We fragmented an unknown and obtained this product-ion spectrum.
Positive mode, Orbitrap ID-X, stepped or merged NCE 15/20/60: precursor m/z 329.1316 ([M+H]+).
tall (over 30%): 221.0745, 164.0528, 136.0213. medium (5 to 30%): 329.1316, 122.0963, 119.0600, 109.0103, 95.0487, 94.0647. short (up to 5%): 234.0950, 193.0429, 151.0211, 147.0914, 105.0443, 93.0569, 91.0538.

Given [M+H]+, one obtains M = 329.1316 - 1.0073 = 328.1243 Da.
28 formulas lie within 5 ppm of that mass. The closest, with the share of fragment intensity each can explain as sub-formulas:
C18H20N2O2S -0.7 ppm, 100%
C11H17FN8OS +4.0 ppm, 100%
C15H21FN2O3S -4.2 ppm, 100%
Tied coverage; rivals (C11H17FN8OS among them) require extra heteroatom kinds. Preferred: C18H20N2O2S, -0.7 ppm, RDBE 10.
How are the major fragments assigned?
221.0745 C11H13N2OS+, loss of C7H8O
164.0528 C9H10NS+, loss of C9H11NO2
136.0213 C7H6NS+, loss of C11H15NO2
122.0963 C8H12N+, loss of C10H9NO2S
95.0487 C6H7O+, loss of C12H14N2OS
94.0647 C6H8N+, loss of C12H13NO2S
93.0569 C6H7N+, loss of C12H14NO2S
Product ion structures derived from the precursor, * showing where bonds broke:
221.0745 *CC(=O)NC(=S)N(CC)c1ccccc1
164.0528 *C(=S)N(CC)c1ccccc1
136.0213 *C(=S)N(*)c1ccccc1
122.0963 *N(CC)c1ccccc1
Structure: c1cc(OCC(=O)NC(=S)N(CC)c2ccccc2)ccc1C (C18H20N2O2S).
